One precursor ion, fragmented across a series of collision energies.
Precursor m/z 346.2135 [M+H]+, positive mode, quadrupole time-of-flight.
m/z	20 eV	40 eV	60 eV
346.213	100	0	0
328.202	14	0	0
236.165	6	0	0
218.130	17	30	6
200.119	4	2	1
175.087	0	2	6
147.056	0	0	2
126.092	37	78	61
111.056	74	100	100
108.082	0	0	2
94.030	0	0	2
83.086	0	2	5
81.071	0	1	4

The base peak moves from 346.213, C19H28N3O3+, at the lowest energy to 111.056, C5H7N2O+, at the highest.
{"fragments": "328.202 C19H26N3O2+; 218.130 C12H16N3O+; 126.092 C7H12NO+; 111.056 C5H7N2O+", "formula": "C19H27N3O3", "smiles": "C(=O)(CC1CCCC1)NC1CCC(C(=O)Nc2cnccc2O)CC1"}
